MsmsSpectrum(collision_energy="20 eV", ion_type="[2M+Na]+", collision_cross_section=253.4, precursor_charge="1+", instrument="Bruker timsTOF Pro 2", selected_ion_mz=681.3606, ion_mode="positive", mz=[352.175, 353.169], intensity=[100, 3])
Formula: C17H23N5O2
Rdbe: 9
